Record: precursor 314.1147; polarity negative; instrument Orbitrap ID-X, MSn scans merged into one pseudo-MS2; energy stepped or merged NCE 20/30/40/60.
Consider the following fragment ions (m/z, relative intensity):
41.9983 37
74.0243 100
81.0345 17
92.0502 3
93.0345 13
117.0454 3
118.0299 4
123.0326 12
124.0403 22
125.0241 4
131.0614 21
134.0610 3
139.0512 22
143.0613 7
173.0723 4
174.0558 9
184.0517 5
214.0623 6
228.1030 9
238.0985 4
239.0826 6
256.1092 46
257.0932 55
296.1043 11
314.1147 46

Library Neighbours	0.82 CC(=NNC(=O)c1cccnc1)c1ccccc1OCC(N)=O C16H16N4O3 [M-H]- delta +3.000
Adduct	[M-H]-
Formula	C16H17N3O4
Fragments	257.0932 C14H13N2O3-; 256.1092 C14H14N3O2-; 131.0614 C8H7N2-; 124.0403 C6H6NO2-; 93.0345 C6H5O-; 81.0345 C5H5O-; 74.0243 C2H4NO2-; 41.9983 CNO-
Smiles	CC(=NNC(=O)c1ccoc1C)c1ccccc1OCC(N)=O
